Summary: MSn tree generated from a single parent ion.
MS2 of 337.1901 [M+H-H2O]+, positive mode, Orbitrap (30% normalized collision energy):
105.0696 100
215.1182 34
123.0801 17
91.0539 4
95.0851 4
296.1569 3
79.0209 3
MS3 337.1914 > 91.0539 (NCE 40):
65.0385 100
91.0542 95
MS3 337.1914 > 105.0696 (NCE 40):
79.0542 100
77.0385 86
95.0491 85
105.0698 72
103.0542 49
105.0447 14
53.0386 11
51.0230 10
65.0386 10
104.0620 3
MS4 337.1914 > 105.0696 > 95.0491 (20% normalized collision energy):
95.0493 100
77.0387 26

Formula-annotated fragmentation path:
C21H25N2O2+ -(C14H18N2O2)-> C7H7+
C21H25N2O2+ -(C13H16N2O2)-> C8H9+
Provide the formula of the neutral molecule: C21H26N2O3
Please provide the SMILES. C(C(=O)Nc1cccn(Cc2ccc(C)cc2)c1=O)C1(O)CCCCC1
